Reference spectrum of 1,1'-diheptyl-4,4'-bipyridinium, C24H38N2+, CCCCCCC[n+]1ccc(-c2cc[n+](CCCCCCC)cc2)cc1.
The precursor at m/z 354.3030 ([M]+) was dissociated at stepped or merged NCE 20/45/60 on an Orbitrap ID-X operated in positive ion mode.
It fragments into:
# strong [>30%]
157.076 [C10H9N2+], 255.186 [C17H23N2+], 354.302 [C24H38N2+]
# medium [5-30%]
57.070 [C4H9+]
